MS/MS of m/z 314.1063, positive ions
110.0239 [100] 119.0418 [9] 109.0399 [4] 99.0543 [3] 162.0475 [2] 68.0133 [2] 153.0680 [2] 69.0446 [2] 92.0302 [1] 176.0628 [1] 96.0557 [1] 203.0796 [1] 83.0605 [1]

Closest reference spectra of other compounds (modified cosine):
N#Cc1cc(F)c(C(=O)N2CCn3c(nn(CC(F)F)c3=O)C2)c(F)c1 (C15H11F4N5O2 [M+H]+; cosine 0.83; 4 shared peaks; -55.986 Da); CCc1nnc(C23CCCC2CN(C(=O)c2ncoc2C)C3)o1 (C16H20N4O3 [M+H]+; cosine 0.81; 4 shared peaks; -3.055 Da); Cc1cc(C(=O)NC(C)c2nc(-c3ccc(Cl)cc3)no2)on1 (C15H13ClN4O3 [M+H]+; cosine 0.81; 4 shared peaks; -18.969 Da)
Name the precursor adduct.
[M+H]+
Calculate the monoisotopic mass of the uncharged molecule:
313.0986
Which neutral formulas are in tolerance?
C14H17ClFN3O2 (-1.0 ppm), C12H13F2N5O3 (+1.2 ppm), C16H16N3O2P (+3.2 ppm), C12H13F6N3 (-7.5 ppm), C11H21Cl2N3O3 (+9.7 ppm); 44 CHNOPSFCl formulas within 10 ppm
Molecular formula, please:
C12H13F2N5O3
Ion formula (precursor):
C12H14F2N5O3+
Peak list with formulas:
110.0239 C5H4NO2+; 109.0399 C5H5N2O+
Annotation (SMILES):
Cc1cc(C(=O)N2CCn3c(nn(CC(F)F)c3=O)C2)no1
Instrument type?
Bruker timsTOF Pro 2
Which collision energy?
60 eV
CCS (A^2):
168.9
